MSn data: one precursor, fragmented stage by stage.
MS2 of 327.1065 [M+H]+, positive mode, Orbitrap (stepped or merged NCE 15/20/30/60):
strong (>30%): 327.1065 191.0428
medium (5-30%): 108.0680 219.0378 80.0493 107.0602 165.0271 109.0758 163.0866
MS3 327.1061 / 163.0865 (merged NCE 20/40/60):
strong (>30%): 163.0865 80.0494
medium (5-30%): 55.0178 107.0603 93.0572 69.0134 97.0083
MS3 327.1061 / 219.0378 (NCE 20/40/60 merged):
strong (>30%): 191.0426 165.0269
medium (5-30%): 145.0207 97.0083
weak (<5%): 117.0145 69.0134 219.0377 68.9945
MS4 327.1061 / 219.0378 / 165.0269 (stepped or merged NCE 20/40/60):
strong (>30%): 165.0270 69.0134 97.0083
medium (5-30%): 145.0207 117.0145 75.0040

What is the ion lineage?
C14H14F3N4O2+, minus C5H3F3N2O gives C9H11N2O+
C14H14F3N4O2+, minus C6H8N2 gives C8H6F3N2O2+, minus C3H2O gives C5H4F3N2O+
formula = C14H13F3N4O2
smiles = C(F)(F)(F)c1ccc(=O)n(C(C)C(=O)NCc2ccncc2)n1
